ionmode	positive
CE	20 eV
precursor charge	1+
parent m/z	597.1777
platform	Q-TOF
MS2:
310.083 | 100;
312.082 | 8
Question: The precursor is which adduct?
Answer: [2M+Na]+
Question: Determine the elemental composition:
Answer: C11H17N3O4S
Question: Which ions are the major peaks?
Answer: 310.083 C11H17N3NaO4S+
